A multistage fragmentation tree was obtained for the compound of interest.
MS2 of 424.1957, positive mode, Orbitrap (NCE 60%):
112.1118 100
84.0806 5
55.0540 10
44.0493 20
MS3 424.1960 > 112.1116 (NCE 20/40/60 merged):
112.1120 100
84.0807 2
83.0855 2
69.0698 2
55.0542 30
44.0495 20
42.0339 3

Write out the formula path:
C20H25F3N5O2+ -(C13H11F3N4O2)-> C7H14N+
1. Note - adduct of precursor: [M+H]+
2. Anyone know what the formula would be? C20H24F3N5O2
3. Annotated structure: CC1CCCCN1CC(=O)Nc1ccc(F)c(NC(=O)c2cnn(C)c2C(F)F)c1
